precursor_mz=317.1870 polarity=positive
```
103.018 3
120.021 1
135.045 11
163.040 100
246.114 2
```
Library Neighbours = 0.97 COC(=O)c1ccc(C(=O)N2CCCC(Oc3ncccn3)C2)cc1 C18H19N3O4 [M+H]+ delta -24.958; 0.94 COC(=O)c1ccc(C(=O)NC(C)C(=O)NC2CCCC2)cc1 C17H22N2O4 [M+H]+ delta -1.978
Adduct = [M+H]+
Candidate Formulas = C15H25FN2O4 (-0.4 ppm), C18H24N2O3 (+3.3 ppm), C15H28ClF3O (+5.2 ppm), C13H25ClN6O (+6.0 ppm), C13H24F4N2O2 (+7.4 ppm); 25 CHNOPSFCl formulas within 10 ppm
Formula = C18H24N2O3
Fragments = 163.040 C9H7O3+; 135.045 C8H7O2+; 103.018 C7H3O+
Smiles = COC(=O)c1ccc(C(=O)N2CCC(N3CCCC3)CC2)cc1
Instrument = Bruker timsTOF Pro 2
Collision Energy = 40 eV
Ccs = 178.0
